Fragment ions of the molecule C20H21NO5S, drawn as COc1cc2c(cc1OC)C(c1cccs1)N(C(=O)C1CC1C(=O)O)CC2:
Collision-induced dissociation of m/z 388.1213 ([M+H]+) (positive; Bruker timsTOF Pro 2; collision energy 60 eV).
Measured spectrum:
strong (>30%): 192.102 [C11H14NO2+] 176.071 [C10H10NO2+] 177.079 [C10H11NO2+] 148.076 [C9H10NO+]
medium (5-30%): 131.073 [C9H9N+] 113.024 [C5H5O3+] 159.068 [C10H9NO+] 147.068 [C9H9NO+] 146.060 160.075 [C10H10NO+] 161.084 [C10H11NO+] 213.037 [C13H9OS+] 85.029 [C4H5O2+] 165.090 [C10H13O2+] 131.050 [C9H7O+]
weak (<5%): 181.065 132.057 [C9H8O+] 211.075 150.068 [C9H10O2+] 182.073
CCS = 193.4
